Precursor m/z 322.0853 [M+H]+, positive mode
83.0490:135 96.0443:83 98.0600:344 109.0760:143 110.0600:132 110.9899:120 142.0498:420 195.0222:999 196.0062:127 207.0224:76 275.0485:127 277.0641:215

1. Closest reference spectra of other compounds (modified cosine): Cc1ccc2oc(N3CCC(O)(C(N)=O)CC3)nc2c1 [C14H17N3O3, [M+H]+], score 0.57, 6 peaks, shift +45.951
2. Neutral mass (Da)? 321.0783
3. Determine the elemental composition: C14H15N3O4S
4. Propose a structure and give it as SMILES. NC(=O)C1(O)CCN(C(=O)c2cc(-c3cccs3)on2)CC1
5. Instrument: Orbitrap ID-X
6. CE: NCE 30
